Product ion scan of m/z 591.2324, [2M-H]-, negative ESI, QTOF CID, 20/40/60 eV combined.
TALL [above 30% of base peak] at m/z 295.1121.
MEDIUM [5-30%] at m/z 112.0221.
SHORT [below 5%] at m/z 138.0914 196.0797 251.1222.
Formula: C14H20N2O3S
Fragments: 295.1121 C14H19N2O3S-; 112.0221 C5H6NS-
Smiles: CCc1ncc(C(=O)N2CCCC(CCC(=O)O)C2)s1
